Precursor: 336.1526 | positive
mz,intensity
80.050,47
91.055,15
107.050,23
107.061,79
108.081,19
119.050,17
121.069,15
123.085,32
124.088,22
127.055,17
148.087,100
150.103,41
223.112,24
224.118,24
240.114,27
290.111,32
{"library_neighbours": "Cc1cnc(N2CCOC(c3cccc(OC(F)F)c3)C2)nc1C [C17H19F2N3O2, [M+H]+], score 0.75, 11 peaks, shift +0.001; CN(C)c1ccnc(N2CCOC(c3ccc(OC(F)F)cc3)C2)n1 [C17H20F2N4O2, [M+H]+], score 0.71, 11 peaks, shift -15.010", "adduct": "[M+H]+", "formula": "C17H19F2N3O2", "precursor_ion": "C17H20F2N3O2+", "smiles": "c1(N2CCOC(c3ccc(OC(F)F)cc3)C2)ncc(C)c(C)n1", "instrument": "Bruker timsTOF Pro 2", "collision_energy": "60 eV", "ccs": "177.5"}
